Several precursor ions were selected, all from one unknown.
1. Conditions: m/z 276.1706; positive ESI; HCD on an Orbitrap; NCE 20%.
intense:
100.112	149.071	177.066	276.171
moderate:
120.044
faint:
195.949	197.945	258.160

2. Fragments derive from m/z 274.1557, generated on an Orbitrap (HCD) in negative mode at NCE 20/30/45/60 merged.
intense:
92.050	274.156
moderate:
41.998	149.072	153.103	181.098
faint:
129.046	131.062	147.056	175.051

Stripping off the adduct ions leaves 275.1633 from 276.1706 as [M+H]+; 275.1630 from 274.1557 as [M-H]-.
Q: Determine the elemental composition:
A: C15H21N3O2
Q: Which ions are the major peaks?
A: from the [M+H]+ precursor, 177.066 C9H9N2O2+; 149.071 C8H9N2O+; 120.044 C7H6NO+; 100.112 C6H14N+
Q: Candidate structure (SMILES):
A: Cc1ncccc1C(=O)NCC(=O)NC1CCCCC1
